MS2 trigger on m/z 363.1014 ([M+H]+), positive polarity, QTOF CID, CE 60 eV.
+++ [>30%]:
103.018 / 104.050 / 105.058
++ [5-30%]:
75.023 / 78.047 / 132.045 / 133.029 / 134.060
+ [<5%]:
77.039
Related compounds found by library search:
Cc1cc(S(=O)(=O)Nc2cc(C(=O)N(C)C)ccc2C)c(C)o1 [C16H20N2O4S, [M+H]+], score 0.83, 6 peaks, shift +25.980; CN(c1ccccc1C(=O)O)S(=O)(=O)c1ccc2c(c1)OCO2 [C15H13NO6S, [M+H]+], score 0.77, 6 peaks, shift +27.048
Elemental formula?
C17H18N2O5S
Annotated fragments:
132.045 C8H6NO+; 105.058 C7H7N+; 104.050 C7H6N+; 103.018 C7H3O+; 78.047 C6H6+
Precursor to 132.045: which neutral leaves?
C9H13NO4S
From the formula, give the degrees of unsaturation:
10
Name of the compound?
methyl 2-[N-methyl-4-(methylcarbamoyl)benzenesulfonamido]benzoate
What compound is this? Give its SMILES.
C(=O)(OC)c1ccccc1N(C)S(=O)(=O)c1ccc(C(=O)NC)cc1
